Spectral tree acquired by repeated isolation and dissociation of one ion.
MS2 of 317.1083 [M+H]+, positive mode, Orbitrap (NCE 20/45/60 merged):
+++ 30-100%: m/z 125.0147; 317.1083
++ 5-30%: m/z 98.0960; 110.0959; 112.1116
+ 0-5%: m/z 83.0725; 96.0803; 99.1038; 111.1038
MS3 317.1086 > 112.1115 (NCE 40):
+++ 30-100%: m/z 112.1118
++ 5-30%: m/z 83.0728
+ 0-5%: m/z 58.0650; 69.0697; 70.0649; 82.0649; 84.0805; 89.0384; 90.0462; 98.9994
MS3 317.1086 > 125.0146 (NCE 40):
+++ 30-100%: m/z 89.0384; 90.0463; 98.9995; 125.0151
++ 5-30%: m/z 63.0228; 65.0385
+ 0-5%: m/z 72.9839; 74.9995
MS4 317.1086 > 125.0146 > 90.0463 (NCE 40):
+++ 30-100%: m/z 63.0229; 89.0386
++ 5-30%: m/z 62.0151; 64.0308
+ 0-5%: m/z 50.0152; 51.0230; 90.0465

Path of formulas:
C14H22ClN2O2S+ -(C7H8ClNO2S)-> C7H14N+
C14H22ClN2O2S+ -(C7H16N2O2S)-> C7H6Cl+ -(Cl)-> C7H6+
Composition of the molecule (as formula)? C14H21ClN2O2S
Write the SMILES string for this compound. CN1CCC(CNS(=O)(=O)Cc2ccccc2Cl)CC1
